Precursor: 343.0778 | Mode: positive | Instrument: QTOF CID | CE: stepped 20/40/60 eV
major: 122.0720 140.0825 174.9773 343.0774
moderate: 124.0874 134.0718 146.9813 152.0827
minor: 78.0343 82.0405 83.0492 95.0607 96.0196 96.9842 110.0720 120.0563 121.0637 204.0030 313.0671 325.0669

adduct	[M+H]+
formula	C14H13ClF2N4O2
smiles	Clc1c(F)ccc(C(=O)NCC2CCOC2c2ncn[nH]2)c1F
